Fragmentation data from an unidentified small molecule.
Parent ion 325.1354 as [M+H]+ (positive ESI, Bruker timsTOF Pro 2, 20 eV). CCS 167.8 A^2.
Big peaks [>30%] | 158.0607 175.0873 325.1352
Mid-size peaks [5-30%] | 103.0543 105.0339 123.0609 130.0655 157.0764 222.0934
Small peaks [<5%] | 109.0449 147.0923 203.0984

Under [M+H]+, neutral M equals 325.1354 - 1.0073 = 324.1281 Da.
Formula: C19H17FN2O2, +2.2 ppm, RDBE 12 (one of 50 candidates at 10 ppm).
Key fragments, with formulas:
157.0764 C10H9N2+, loss of C9H9FO2
130.0655 C9H8N+, loss of C10H10FNO2
123.0609 C8H8F+, loss of C11H10N2O2
103.0543 C8H7+, loss of C11H11FN2O2
What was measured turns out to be O=C(CCc1ccc(F)cc1)NCc1coc(-c2ccccc2)n1, i.e. C19H17FN2O2.
